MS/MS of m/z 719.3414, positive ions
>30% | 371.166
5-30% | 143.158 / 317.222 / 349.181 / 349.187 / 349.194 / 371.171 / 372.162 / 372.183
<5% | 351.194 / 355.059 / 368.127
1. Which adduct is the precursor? [2M+Na]+
2. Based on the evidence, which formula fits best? C15H23F3N4O2
3. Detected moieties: amide, methoxy, trifluoromethyl
4. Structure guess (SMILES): CN(Cc1nnc2n1CC(C(F)(F)F)CC2)C(=O)C(CCC)OC
5. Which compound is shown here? 2-methoxy-N-methyl-N-{[6-(trifluoromethyl)-5H,6H,7H,8H-[1,2,4]triazolo[4,3-a]pyridin-3-yl]methyl}pentanamide
6. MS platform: Bruker timsTOF Pro 2
7. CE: 40 eV
8. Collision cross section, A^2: 252.1
